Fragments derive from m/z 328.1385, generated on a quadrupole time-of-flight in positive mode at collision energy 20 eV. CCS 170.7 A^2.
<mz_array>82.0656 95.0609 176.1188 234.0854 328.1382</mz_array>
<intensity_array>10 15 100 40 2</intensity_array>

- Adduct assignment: [M+H]+
- Which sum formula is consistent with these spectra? C14H16F3N5O
- Proposed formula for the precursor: C14H17F3N5O+
- Exercise: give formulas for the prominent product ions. 234.0854 C9H11F3N3O+; 95.0609 C5H7N2+; 82.0656 C5H8N+
- Translate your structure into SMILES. FC(F)(F)Cc1nnc(C2CCCCN2Cc2cncnc2)o1
- Annotated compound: 5-({2-[5-(2,2,2-trifluoroethyl)-1,3,4-oxadiazol-2-yl]piperidin-1-yl}methyl)pyrimidine
